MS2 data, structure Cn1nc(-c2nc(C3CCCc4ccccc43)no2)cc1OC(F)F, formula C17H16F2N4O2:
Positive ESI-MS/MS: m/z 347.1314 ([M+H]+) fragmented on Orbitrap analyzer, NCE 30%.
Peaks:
strong (>30%): 131.0853 156.0805 193.0416
medium (5-30%): 129.0697 174.0912 175.0313
weak (<5%): 172.0993 301.0895
